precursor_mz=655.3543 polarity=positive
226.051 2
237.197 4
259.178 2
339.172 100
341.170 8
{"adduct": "[2M+Na]+", "neutral_mass": "316.1821", "formula": "C15H28N2O3S", "rdbe": "3", "smiles": "CC1CCC(NC(=O)NC2CCCCC2S(C)(=O)=O)CC1", "name": "1-[(1RS,2RS)-2-methanesulfonylcyclohexyl]-3-[(1r,4r)-4-methylcyclohexyl]urea", "instrument": "Bruker timsTOF Pro 2", "collision_energy": "20/40/60 eV combined", "ccs": "257.3"}
